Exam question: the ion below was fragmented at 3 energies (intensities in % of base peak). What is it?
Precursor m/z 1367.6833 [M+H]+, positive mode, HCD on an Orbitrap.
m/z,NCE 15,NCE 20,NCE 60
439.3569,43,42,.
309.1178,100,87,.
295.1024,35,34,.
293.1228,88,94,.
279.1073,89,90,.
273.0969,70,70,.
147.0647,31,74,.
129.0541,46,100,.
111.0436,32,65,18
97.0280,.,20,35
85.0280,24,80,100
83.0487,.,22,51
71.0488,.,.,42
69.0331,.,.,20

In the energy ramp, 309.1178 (C12H21O9+) starts as the base peak and 85.0280 (C4H5O2+) ends as it.
1. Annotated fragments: 309.1178 C12H21O9+, 295.1024 C11H19O9+, 293.1228 C12H21O8+, 279.1073 C11H19O8+, 273.0969 C12H17O7+, 147.0647 C6H11O4+, 129.0541 C6H9O3+, 111.0436 C6H7O2+
2. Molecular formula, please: C65H106O30
3. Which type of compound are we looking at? Lipids and lipid-like molecules / Prenol lipids
4. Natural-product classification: Terpenoids; Triterpenoids; Oleanane triterpenoids
5. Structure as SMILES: CC1OC(OC2C(CO)OC(OCC3OC(OC(=O)C45CCC(C)(C)CC4C4=CCC6C7(C)CCC(OC8OCC(OC9OC(CO)C(O)C(O)C9O)C(O)C8OC8OC(C)C(O)C(O)C8O)C(C)(C)C7CCC6(C)C4(C)CC5)C(O)C(O)C3O)C(O)C2O)C(O)C(O)C1O
6. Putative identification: Hederacolchiside E
